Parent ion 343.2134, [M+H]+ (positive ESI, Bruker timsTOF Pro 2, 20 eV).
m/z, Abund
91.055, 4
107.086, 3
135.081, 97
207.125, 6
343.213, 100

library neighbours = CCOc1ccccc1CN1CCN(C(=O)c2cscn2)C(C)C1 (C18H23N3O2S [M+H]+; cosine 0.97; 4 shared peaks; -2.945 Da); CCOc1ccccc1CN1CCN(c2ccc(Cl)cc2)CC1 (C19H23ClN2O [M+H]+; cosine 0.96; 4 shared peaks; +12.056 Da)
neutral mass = 342.2056
formula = C19H26N4O2
fragments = 207.125 C10H15N4O+, 135.081 C9H11O+, 107.086 C8H11+, 91.055 C7H7+
diagnostic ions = 91.055 = benzyl/tropylium
groups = amide, secondary amine, benzene ring, pyrrolidine, pyrazole
smiles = CCOc1ccccc1CN(C)C(=O)C1CNCC1c1cnn(C)c1
